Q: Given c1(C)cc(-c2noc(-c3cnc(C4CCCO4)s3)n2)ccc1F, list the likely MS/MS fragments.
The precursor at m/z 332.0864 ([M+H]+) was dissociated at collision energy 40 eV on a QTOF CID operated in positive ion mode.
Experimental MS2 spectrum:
strong (>30%): 137.030 136.022 177.047 [C9H6FN2O+]
medium (5-30%): 192.029 271.070 124.022 314.076 [C16H13FN3OS+] 138.002 235.033 302.077 [C15H13FN3OS+] 262.045 [C12H9FN3OS+] 312.061 109.046 [C7H6F+] 152.017 [C7H6NOS+] 259.070 126.002 269.054 110.007 299.053 [C15H10FN3OS+] 149.052 [C8H6FN2+]
